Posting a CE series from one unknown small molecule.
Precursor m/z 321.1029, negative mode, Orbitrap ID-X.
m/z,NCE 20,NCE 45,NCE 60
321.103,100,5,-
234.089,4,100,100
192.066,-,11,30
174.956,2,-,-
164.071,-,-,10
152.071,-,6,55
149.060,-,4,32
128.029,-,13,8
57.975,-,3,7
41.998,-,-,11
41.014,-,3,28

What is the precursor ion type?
[M-H]-
Write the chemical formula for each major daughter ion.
192.066 C10H10NO3-; 152.071 C8H10NO2-; 149.060 C9H9O2-; 128.029 C4H6N3S-; 41.998 CNO-; 41.014 CHN2-
What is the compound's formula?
C14H18N4O3S
What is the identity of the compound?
2-(1,3-dioxo-octahydro-1H-isoindol-2-yl)-N-(5-ethyl-1,3,4-thiadiazol-2-yl)acetamide
Enter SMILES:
CCc1nnc(NC(=O)CN2C(=O)C3CCCCC3C2=O)s1
